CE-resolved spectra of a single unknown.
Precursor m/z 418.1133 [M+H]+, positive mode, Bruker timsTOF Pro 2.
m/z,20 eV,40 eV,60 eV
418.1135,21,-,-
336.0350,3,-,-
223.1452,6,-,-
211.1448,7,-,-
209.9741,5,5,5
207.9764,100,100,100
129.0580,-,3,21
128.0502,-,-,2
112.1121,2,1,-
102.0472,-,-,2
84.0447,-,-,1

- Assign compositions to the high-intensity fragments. 207.9764 C9H7BrN+; 129.0580 C9H7N+
- Which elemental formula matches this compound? C20H24BrN3O2
- Top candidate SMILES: O=C(NCc1cc2cc(Br)ccc2[nH]1)C1CC(=O)N(C2CCCCC2)C1
